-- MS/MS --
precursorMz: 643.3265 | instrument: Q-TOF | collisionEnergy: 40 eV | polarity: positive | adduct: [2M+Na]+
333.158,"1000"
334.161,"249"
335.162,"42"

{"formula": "C19H22N2O2", "precursor_ion": "C38H44N4NaO4+", "rdbe": "10"}
